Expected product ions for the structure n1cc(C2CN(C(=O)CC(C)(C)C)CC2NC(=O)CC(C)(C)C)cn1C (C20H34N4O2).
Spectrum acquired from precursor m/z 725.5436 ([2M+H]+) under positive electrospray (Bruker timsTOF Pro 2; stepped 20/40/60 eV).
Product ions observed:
265.1906 48
265.2057 285
363.2753 999
CCS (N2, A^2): 288.1
